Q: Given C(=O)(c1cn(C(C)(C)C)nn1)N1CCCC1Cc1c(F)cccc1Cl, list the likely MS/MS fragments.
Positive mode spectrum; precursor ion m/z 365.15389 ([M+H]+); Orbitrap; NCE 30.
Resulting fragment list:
w ≤ 5 %	126.09129,143.00591 [C7H5ClF+],217.11377,236.06374,245.10857,261.07895,263.07461,281.08530
m 5–30 %	70.02872 [C3H4NO+],125.04575 [C4H5N4O+],309.09140 [C14H15ClFN4O+]
s > 30 %	212.06374 [C11H12ClFN+]
